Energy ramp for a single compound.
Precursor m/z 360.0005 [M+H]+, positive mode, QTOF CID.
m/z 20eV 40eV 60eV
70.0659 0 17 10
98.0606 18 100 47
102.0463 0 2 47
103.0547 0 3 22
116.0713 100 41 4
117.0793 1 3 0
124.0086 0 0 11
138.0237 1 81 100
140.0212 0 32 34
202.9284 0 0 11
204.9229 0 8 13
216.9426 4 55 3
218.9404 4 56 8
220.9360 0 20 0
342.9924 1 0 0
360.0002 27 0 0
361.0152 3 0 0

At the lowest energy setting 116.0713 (C5H10NO2+) is the base peak; at the highest, 138.0237 (C8H7Cl+) is.
1. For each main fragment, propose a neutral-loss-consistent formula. 216.9426 C8H7BrCl+, 202.9284 C7H5BrCl+, 138.0237 C8H7Cl+, 124.0086 C7H5Cl+, 116.0713 C5H10NO2+, 103.0547 C8H7+, 102.0463 C8H6+, 98.0606 C5H8NO+
2. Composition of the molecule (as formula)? C14H15BrClNO3
3. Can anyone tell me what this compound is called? 1-[3-(2-bromo-5-chlorophenyl)propanoyl]pyrrolidine-3-carboxylic acid
4. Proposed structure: O=C(O)C1CCN(C(=O)CCc2cc(Cl)ccc2Br)C1
